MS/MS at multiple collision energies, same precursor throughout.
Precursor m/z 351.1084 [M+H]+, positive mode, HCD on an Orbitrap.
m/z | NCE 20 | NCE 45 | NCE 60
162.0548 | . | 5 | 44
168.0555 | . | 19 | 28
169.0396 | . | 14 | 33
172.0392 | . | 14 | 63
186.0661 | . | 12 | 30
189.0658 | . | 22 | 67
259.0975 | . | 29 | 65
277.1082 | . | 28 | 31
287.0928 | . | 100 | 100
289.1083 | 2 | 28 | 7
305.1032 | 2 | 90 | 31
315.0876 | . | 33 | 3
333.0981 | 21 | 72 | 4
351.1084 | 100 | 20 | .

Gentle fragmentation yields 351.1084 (C18H15N4O4+) as the main ion, while stronger fragmentation makes 287.0928 (C17H11N4O+) the main ion.
- Which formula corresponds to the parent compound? C18H14N4O4
- Annotation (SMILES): O=C(O)c1cccc(Nc2ccnc(Nc3ccccc3C(=O)O)n2)c1
